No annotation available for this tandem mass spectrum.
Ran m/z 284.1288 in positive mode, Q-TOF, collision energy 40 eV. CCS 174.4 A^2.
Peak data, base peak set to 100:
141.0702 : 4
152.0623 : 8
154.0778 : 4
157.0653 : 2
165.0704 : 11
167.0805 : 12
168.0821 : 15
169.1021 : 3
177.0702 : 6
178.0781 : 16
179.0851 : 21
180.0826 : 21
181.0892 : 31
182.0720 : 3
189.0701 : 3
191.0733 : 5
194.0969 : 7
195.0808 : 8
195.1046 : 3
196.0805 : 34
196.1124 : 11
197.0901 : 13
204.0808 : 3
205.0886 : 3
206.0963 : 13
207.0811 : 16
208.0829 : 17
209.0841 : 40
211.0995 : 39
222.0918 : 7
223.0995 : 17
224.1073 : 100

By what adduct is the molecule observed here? [M+H]+. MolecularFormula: C17H17NO3. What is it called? N-[3-(2,3-dihydro-1-benzofuran-5-yl)phenyl]-2-methoxyacetamide. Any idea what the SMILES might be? COCC(=O)Nc1cccc(-c2ccc3c(c2)CCO3)c1.
